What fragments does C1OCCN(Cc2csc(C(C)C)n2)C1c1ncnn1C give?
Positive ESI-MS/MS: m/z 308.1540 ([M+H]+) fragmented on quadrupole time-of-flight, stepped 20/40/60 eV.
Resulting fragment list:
strong (>30%): 225.1067 [C11H17N2OS+] 140.0536 [C7H10NS+]
medium (5-30%): 70.9960
weak (<5%): 308.1547 [C14H22N5OS+] 197.0750 [C9H13N2OS+]
